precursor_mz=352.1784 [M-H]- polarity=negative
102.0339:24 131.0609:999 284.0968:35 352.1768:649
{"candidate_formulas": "C19H23N5O2 (+1.4 ppm), C11H28ClN9S (-5.7 ppm), C16H33ClNO3P (-8.4 ppm); 35 CHNOPSFCl formulas within 10 ppm", "formula": "C19H23N5O2", "smiles": "Cc1nn(C)c(C)c1C1OCCC1NC(=O)Cc1n[nH]c2ccccc12", "instrument": "Bruker timsTOF Pro 2", "collision_energy": "stepped 20/40/60 eV", "ccs": "188.8"}
